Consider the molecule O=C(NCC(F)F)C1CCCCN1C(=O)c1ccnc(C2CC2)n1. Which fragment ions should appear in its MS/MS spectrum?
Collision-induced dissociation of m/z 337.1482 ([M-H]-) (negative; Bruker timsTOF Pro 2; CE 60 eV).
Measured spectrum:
91.030:100 "C5H3N2-", 117.045:15 "C7H5N2-", 119.061:50 "C7H7N2-", 134.060:16, 137.072:12 "C7H9N2O-", 149.073:8, 158.072:50 "C9H8N3-", 168.035:8, 177.067:13 "C9H9N2O2-", 183.069:10, 200.120:11, 211.099:49 "C12H11N4-"
